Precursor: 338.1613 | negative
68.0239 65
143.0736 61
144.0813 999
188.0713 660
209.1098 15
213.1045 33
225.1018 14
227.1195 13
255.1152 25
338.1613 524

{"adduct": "[M-H]-", "neutral_mass": "339.1695", "candidate_formulas": "C13H21F4N5O (+1.0 ppm), C18H21N5O2 (-2.8 ppm), C9H23FN9O2P (-3.1 ppm), C18H26FNO2S (+5.2 ppm), C17H26ClN3O2 (-8.2 ppm); 31 CHNOPSFCl formulas within 10 ppm", "formula": "C18H21N5O2", "groups": "amide; benzene ring; indole; morpholine", "smiles": "Cc1ccc2[nH]c(C(=O)N3CCOC(Cn4ccnn4)C3)cc2c1C", "instrument": "Bruker timsTOF Pro 2", "collision_energy": "stepped 20/40/60 eV", "ccs": "204.4"}
